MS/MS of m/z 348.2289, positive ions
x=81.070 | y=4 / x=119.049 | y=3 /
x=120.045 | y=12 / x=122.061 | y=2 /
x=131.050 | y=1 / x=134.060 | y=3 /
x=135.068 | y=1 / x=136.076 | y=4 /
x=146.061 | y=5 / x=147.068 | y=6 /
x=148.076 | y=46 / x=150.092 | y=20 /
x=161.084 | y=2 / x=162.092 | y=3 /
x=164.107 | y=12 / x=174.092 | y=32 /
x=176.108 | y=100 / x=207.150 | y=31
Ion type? [M+H]+. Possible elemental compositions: C16H30FN3O4 (-1.2 ppm), C19H29N3O3 (+2.1 ppm), C14H27F2N7O (-8.3 ppm), C24H29NO (-9.5 ppm); 20 CHNOPSFCl formulas within 10 ppm. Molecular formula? C19H29N3O3. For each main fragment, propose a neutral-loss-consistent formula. 207.150 C12H19N2O+; 176.108 C11H14NO+; 174.092 C11H12NO+; 150.092 C9H12NO+; 148.076 C9H10NO+. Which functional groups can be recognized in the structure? alcohol, aniline nitrogen, urea, benzene ring. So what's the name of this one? 3-[(4-ethyl-3,4-dihydro-2H-1,4-benzoxazin-2-yl)methyl]-1-(4-hydroxycyclohexyl)-3-methylurea. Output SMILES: O=C(NC1CCC(O)CC1)N(C)CC1CN(CC)c2ccccc2O1. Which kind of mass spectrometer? Bruker timsTOF Pro 2. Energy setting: 40 eV. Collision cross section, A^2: 186.2.
